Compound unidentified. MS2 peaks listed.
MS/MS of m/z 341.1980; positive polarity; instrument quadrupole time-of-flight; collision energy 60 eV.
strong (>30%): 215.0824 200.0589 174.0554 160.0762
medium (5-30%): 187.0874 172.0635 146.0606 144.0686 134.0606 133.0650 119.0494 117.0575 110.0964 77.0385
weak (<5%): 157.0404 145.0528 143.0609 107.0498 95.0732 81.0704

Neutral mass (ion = [M+H]+): 341.1980 - 1.0073 = 340.1907 Da.
Accurate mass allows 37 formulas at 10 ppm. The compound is C19H24N4O2 (+2.3 ppm, 10 rings plus double bonds).
Taking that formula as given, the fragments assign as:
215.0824 C12H11N2O2+, loss of C7H14N2
200.0589 C11H8N2O2+, loss of C8H17N2
187.0874 C11H11N2O+, loss of C8H14N2O
172.0635 C10H8N2O+, loss of C9H17N2O
144.0686 C9H8N2+, loss of C10H17N2O2
134.0606 C8H8NO+, loss of C11H17N3O
119.0494 C8H7O+, loss of C11H18N4O
117.0575 C8H7N+, loss of C11H18N3O2
110.0964 C7H12N+, loss of C12H13N3O2
Bond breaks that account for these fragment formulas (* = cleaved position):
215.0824 *C(=O)c1nc(-c2cccc(OC)c2)[nH]c1C
187.0874 *c1nc(-c2cccc(OC)c2)[nH]c1C
110.0964 *C1CC12CCNCC2
Structure: COc1cccc(-c2nc(C(=O)NC3CC34CCNCC4)c(C)[nH]2)c1 (C19H24N4O2).
